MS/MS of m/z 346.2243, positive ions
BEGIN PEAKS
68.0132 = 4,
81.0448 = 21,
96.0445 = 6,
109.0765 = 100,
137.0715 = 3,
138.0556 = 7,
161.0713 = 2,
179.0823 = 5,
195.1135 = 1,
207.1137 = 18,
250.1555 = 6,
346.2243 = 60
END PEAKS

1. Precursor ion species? [M+H]+
2. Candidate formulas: C18H27N5O2 (+1.6 ppm), C15H28FN5O3 (-1.7 ppm), C16H32N3O3P (-3.2 ppm), C17H31NO6 (+5.5 ppm), C15H28F5N3 (-9.6 ppm); 19 CHNOPSFCl formulas within 10 ppm
3. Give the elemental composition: C18H27N5O2
4. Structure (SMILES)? c1(CC)noc(C)c1C(=O)N1CCCN(Cc2nccn2CC)CC1
5. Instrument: Bruker timsTOF Pro 2
6. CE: 20/40/60 eV combined
7. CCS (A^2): 180.4
